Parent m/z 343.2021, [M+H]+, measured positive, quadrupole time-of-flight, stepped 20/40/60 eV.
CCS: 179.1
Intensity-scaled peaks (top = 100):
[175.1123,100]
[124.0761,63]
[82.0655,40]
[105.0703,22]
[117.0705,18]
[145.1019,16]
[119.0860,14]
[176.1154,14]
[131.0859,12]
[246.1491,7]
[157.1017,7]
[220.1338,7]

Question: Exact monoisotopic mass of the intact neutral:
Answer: 342.1943
Question: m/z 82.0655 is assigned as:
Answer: C5H8N+
Question: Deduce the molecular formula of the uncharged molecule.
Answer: C20H26N2O3
Question: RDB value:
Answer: 9
Question: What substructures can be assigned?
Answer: amide; benzene ring
Question: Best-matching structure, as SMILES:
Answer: c1(C2(C(=O)NC(C)c3c(C)noc3C)CCOCC2)ccc(C)cc1
